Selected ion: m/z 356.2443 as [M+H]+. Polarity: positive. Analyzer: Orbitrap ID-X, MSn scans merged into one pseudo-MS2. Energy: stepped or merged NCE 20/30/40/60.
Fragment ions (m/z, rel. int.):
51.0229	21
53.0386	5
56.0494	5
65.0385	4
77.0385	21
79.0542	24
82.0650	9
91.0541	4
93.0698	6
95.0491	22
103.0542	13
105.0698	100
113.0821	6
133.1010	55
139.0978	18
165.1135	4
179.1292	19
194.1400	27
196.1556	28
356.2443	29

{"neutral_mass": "355.2372", "candidate_formulas": "C16H34FNO6 (0.0 ppm), C20H29N5O (-0.5 ppm), C19H33NO5 (+3.2 ppm); 9 CHNOPSFCl formulas within 5 ppm", "formula": "C20H29N5O", "fragments": "196.1556 C9H18N5+, 194.1400 C9H16N5+, 133.1010 C10H13+", "diagnostic_ions": "77.0385 = phenyl", "rdbe": "9", "smiles": "Cc1ccc(C(C)(C)C(=O)N2CCC(c3nc(N(C)C)n[nH]3)CC2)cc1"}
